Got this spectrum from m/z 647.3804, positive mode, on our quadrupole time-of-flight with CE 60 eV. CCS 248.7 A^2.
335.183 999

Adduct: [2M+Na]+
Formula: C18H24N4O
Fragments: 335.183 C18H24N4NaO+
Smiles: Cc1ccc2c(c1)C(NC(=O)NCc1cnn(C)c1C)C(C)C2
